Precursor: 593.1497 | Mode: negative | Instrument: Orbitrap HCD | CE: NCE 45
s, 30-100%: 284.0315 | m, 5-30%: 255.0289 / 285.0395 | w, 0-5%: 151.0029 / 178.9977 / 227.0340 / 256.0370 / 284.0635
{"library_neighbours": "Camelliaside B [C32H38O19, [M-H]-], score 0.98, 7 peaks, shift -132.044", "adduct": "[M-H]-", "formula": "C27H30O15", "fragments": "285.0395 C15H9O6-, 284.0315 C15H8O6-, 255.0289 C14H7O5-", "class": "Flavonoids / Flavonoid glycosides", "smiles": "CC1OC(OC2C(Oc3c(-c4ccc(O)cc4)oc4cc(O)cc(O)c4c3=O)OC(CO)C(O)C2O)C(O)C(O)C1O", "name": "Kaempferol-3-glucorhamnoside"}
